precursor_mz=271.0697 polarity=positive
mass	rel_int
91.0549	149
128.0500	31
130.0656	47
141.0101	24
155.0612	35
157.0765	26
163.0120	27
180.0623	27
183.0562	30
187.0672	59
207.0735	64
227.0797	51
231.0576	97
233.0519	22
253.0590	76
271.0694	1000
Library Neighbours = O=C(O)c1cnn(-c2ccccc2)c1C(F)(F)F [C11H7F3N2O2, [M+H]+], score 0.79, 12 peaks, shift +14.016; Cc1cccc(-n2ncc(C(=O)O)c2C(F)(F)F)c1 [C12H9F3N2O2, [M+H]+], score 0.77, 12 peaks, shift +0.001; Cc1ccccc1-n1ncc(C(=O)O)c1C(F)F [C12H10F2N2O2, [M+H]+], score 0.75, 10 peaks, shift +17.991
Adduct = [M+H]+
Formula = C12H9F3N2O2
Precursor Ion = C12H10F3N2O2+
Smiles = Cc1ccc(-n2ncc(C(=O)O)c2C(F)(F)F)cc1
Instrument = Bruker timsTOF Pro 2
Collision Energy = stepped 20/40/60 eV
Ccs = 152.3
